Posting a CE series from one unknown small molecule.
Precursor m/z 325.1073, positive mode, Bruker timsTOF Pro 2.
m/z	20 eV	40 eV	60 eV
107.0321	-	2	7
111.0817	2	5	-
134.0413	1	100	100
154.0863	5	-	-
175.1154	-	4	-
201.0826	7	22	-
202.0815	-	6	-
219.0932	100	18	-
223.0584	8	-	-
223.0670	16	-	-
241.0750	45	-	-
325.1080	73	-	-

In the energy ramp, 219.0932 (C12H12FN2O+) starts as the base peak and 134.0413 (C8H5FN+) ends as it.
1. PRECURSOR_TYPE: [M+Na]+
2. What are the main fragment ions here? 241.0750 C12H11FN2NaO+, 219.0932 C12H12FN2O+, 201.0826 C12H10FN2+, 134.0413 C8H5FN+
3. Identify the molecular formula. C15H15FN4O2
4. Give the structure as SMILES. Cc1noc(C2CC(O)CN2Cc2ccc(F)cc2C#N)n1
